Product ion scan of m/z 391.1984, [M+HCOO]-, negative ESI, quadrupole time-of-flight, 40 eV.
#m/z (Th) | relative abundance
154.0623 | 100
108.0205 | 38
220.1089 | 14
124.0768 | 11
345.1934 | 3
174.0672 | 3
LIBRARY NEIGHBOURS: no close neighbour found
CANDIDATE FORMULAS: C18H26N4O3 (-0.8 ppm), C9H28FN8O3P (-1.2 ppm), C17H30O7 (+3.0 ppm), C12H28F2N4O5 (-7.5 ppm), C14H30N6S2 (+8.3 ppm); 27 CHNOPSFCl formulas within 10 ppm
FORMULA: C18H26N4O3
SMILES: CCOC(=O)c1c[nH]n(C2CCN(C(=O)C3=CCCCC3)CC2)c1=N
